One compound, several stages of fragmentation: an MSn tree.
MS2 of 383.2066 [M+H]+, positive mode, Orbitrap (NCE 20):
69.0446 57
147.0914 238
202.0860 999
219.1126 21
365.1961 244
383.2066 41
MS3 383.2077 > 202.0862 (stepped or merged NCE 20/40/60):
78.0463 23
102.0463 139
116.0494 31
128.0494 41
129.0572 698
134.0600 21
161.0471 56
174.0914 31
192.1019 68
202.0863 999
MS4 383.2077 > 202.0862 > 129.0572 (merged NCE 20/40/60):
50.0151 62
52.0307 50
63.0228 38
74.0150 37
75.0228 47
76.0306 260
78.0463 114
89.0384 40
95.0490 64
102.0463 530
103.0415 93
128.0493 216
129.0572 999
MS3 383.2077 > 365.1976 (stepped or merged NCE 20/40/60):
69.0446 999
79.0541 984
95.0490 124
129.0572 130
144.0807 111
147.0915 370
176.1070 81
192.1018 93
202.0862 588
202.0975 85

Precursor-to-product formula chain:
C21H27N4O3+ -(C9H15N3O)-> C12H12NO2+ -(C3H5O2)-> C9H7N+
C21H27N4O3+ -(H2O)-> C21H25N4O2+
Question: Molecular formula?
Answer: C21H26N4O3
Question: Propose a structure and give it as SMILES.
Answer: COCCn1ccc2c(C(=O)NC3CC(Cn4cccn4)CC3O)cccc21
